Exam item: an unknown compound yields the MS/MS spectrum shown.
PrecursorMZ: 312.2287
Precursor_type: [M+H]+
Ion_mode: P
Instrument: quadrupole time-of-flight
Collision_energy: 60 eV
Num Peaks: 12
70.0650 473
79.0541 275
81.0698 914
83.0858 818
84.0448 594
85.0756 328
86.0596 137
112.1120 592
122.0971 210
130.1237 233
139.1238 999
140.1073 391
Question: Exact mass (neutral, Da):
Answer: 311.2209
Question: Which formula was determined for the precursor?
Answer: C16H30N3O3+
Question: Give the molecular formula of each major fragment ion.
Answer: 139.1238 C8H15N2+, 83.0858 C6H11+, 81.0698 C6H9+
Question: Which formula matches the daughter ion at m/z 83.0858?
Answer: C6H11+
Question: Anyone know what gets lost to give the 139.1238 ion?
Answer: C8H15NO3
Question: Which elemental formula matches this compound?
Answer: C16H29N3O3
Question: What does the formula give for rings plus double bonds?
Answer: 4
Question: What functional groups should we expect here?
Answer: amide; urea; morpholine
Question: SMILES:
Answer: C(=O)(NC1CCC(C(=O)NC)CC1)N1CC(C)OC(CC)C1
